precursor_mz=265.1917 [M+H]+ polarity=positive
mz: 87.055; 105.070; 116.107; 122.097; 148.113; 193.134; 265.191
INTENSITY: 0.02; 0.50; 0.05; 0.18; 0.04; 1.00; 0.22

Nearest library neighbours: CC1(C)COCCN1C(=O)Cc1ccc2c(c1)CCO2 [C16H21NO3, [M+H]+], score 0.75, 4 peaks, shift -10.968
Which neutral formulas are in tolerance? C8H24N8S (-0.2 ppm), C12H25FN2O3 (-1.9 ppm), C15H24N2O2 (+2.4 ppm), C13H29O3P (-3.8 ppm), C10H25ClN6 (+5.7 ppm); 7 CHNOPSFCl formulas within 10 ppm
Top-ranked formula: C15H24N2O2
Structural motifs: amide, alcohol, tertiary amine, benzene ring
SMILES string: Cc1ccccc1CNC(=O)CN(C)C(C)(C)CO
MS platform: Bruker timsTOF Pro 2
Energy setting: 20 eV
CCS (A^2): 168.3
